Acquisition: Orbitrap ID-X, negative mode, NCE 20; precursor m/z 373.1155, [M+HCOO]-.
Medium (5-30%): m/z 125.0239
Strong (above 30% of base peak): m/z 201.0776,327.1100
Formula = C16H16N4O4
Fragments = 327.1100 C16H15N4O4-; 201.0776 C10H9N4O-; 125.0239 C6H5O3-
Neutral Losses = CH2O2 (formic acid from the adduct) to 327.1100
Smiles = COc1coc(C(=O)NCCCc2nnc3ccccn23)cc1=O
